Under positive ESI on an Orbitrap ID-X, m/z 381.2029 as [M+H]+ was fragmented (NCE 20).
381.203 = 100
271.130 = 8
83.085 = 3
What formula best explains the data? C20H24N6O2
What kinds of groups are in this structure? amide; methoxy; aniline nitrogen; benzene ring; pyrazole; pyrimidine
Identify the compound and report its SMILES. COc1ccc(Nc2ncnc3c2cnn3C)cc1NC(=O)C1CCCCC1
